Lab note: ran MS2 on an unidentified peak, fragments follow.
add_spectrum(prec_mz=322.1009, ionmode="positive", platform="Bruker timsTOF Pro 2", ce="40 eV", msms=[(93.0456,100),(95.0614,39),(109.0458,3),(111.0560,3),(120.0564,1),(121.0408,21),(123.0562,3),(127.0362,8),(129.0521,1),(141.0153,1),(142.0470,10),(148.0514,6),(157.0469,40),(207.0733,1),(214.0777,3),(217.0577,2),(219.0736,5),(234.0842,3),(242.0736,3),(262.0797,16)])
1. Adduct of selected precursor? [M+H]+
2. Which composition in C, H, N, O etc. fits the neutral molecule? C15H13F2N3O3
3. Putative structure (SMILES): C(NC(=O)c1cnc(C)cn1)(C(=O)OC)c1cc(F)ccc1F
